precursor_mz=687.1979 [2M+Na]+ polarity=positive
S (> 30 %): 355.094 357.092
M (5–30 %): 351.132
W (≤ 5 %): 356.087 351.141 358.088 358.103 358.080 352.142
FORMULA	C16H17ClN4O2
INSTRUMENT	Bruker timsTOF Pro 2
COLLISION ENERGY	stepped 20/40/60 eV
CCS	249.1
